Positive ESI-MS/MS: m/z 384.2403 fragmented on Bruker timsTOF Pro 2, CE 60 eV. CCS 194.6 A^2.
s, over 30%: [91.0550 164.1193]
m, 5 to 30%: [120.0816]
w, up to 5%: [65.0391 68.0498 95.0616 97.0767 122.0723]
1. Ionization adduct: [M+H]+
2. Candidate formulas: C21H29N5O2 (+2.3 ppm), C13H33N7O4S (+4.0 ppm), C26H29N3 (-8.2 ppm); 35 CHNOPSFCl formulas within 10 ppm
3. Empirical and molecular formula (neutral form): C21H29N5O2
4. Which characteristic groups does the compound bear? amide, benzene ring
5. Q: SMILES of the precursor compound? O=C(C)N(CCC(=O)NC1CCCn2nc(C(C)C)nc21)Cc1ccccc1
